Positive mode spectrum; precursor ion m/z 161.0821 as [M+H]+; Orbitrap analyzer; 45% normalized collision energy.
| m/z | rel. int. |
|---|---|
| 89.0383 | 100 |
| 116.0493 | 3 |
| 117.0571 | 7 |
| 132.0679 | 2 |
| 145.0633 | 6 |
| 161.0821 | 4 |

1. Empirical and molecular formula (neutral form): C8H8N4
2. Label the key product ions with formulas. 145.0633 C8H7N3+
3. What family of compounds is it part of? Organoheterocyclic compounds > Diazanaphthalenes > Benzodiazines
4. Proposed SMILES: c1ccc2c(NN)nncc2c1
5. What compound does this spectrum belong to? hydralazine
6. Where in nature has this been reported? Achillea pseudopectinata, Achillea odorata
